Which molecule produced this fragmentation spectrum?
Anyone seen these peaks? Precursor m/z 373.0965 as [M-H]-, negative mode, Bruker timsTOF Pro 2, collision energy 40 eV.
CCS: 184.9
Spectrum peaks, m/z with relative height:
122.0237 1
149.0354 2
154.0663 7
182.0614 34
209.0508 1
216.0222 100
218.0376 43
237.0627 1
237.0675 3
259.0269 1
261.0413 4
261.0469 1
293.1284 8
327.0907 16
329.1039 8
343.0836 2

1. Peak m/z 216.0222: C12H7ClNO-
2. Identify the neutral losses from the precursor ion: CH2O2 (formic acid (or H2O + CO)) to 327.0907
3. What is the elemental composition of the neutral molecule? C19H19ClN2O4
4. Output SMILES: CC1(C(=O)O)CCN(C(=O)c2ccc(=O)n(Cc3ccccc3Cl)c2)C1
